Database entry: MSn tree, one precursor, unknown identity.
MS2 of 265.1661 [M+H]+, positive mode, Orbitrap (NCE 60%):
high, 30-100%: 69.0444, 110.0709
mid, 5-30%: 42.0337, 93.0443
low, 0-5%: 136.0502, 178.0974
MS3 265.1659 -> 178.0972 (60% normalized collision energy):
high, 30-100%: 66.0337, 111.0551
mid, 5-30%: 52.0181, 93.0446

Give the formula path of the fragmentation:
C13H21N4O2+ -(C4H9NO)-> C9H12N3O+
1. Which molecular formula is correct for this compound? C13H20N4O2
2. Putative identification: 3-(2-methylpyrimidin-4-yl)-1-[1-(oxan-4-yl)ethyl]urea
3. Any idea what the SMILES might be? Cc1nccc(NC(=O)NC(C)C2CCOCC2)n1
